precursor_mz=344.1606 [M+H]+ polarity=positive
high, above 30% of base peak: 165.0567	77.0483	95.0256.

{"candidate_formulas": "C18H21N3O4 (+0.3 ppm), C12H27Cl2N5O2 (-2.5 ppm), C19H17N7 (-3.6 ppm), C12H23F2N3O6 (-6.3 ppm), C11H26N3O7P (+7.2 ppm); 52 CHNOPSFCl formulas within 10 ppm", "formula": "C18H21N3O4", "fragments": "95.0256 C4H3N2O+", "smiles": "COc1ccc(CNC(=O)c2ccn(C3CCCC3)n2)cc1C(=O)O", "instrument": "Bruker timsTOF Pro 2", "collision_energy": "60 eV", "ccs": "192.4"}
